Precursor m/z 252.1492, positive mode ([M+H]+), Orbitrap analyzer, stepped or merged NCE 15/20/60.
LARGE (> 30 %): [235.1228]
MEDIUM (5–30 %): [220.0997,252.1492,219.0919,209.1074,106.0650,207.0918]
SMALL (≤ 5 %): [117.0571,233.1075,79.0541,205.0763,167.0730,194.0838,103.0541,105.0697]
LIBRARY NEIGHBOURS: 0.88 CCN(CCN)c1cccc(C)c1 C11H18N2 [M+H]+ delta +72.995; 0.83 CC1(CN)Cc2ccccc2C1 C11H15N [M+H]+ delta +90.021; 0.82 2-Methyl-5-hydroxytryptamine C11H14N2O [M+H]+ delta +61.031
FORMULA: C16H17N3
FRAGMENTS: 235.1228 C16H15N2+; 220.0997 C15H12N2+; 219.0919 C15H11N2+; 209.1074 C14H13N2+; 207.0918 C14H11N2+
SMILES: c1(C(C)N)nc2cccc(C)c2n1-c1ccccc1
NAME: (R)-1-(7-METHYL-1-PHENYL-1H-BENZO[D]IMIDAZOL-2-YL)ETHANAMINE
